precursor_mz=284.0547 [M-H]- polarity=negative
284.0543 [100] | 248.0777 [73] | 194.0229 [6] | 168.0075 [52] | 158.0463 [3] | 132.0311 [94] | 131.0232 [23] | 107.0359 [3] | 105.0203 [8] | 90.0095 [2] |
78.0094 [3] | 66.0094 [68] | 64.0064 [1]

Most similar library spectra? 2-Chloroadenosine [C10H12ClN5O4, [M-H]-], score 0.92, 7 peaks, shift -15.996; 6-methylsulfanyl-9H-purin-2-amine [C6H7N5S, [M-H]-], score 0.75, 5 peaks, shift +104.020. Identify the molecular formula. C10H12ClN5O3. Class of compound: Purine nucleosides / Purine 2-deoxyribonucleosides. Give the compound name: Cladribine. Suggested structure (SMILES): Nc1nc(Cl)nc2c1ncn2C1CC(O)C(CO)O1. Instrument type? Orbitrap ID-X, MSn scans merged into one pseudo-MS2. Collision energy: merged NCE 20/30/40/60.
